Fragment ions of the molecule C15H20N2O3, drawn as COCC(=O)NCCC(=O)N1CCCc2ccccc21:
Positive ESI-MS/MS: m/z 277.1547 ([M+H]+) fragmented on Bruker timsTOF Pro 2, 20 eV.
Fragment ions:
# big peaks, 30-100%
144.0662
# mid-size peaks, 5-30%
102.0553	112.0397	134.0971
# small peaks, 0-5%
90.0552	188.1077
